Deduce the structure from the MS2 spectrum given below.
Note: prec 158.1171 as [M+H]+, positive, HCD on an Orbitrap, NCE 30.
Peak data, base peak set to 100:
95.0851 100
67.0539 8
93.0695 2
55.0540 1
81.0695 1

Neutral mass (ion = [M+H]+): 158.1171 - 1.0073 = 157.1098 Da.
Within 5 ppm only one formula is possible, C8H15NO2, with an error of -2.9 ppm and RDBE 2.
Can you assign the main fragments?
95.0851 C7H11+, loss of CH5NO2
67.0539 C5H7+, loss of C3H9NO2
Annotation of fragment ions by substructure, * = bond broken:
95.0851 *CC1CCC(*)CC1
We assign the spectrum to tranexamic acid, formula C8H15NO2, SMILES NCC1CCC(C(=O)O)CC1.
What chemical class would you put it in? Carboxylic acids and derivatives / Amino acids, peptides, and analogues
